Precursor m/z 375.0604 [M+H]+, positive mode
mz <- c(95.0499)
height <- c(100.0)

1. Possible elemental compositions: C15H19ClN2O3S2 (+1.5 ppm), C21H14N2OS2 (-4.4 ppm), C16H11F5N2OS (+5.1 ppm), C10H19ClF3O7P (+5.9 ppm); 195 CHNOPSFCl formulas within 10 ppm
2. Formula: C15H19ClN2O3S2
3. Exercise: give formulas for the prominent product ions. 95.0499 C6H7O+
4. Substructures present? tertiary amine; sulfonamide; furan; thiophene; aryl chloride
5. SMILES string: Cc1ccoc1CN1CCCN(S(=O)(=O)c2ccc(Cl)s2)CC1
6. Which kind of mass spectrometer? Bruker timsTOF Pro 2
7. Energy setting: 40 eV
8. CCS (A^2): 180.3
